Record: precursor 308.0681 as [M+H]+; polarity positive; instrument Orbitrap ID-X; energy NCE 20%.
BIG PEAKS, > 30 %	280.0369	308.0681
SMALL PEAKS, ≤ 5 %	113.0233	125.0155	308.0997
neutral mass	307.0611
formula	C15H14ClNO4
fragments	280.0369 C13H11ClNO4+
neutral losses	C2H4 (ethylene) to 280.0369
smiles	CCOc1coc(C(=O)NCc2ccccc2Cl)cc1=O
